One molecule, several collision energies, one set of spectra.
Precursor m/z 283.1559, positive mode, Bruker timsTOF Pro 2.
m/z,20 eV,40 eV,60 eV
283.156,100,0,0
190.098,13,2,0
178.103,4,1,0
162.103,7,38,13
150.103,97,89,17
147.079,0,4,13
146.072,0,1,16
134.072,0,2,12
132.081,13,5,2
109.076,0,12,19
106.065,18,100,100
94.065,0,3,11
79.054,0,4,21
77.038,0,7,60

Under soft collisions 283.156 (C16H19N4O+) leads; under hard collisions 106.065 (C7H8N+) leads.
Adduct	[M+H]+
Fragments	190.098 C10H12N3O+; 162.103 C9H12N3+; 150.103 C8H12N3+; 146.072 C8H8N3+; 134.072 C7H8N3+; 132.081 C9H10N+; 106.065 C7H8N+; 94.065 C6H8N+
Formula	C16H18N4O
Smiles	Cc1ccnc(N(C)C2CCN(c3ccccc3)C2=O)n1
